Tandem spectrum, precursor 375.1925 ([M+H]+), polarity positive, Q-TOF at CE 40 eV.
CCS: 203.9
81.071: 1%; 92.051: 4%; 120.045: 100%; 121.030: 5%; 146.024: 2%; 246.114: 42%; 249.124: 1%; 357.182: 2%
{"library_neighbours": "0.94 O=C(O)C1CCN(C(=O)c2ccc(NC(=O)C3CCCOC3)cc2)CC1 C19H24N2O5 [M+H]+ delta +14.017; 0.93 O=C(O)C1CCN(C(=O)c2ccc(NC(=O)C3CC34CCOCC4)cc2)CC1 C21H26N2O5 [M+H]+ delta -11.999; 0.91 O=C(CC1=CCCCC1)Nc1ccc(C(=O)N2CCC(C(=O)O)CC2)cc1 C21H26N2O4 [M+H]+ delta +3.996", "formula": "C20H26N2O5", "smiles": "CC1CC(C(=O)Nc2ccc(C(=O)N3CCC(C(=O)O)CC3)cc2)CCO1", "name": "1-[4-(2-methyloxane-4-amido)benzoyl]piperidine-4-carboxylic acid"}
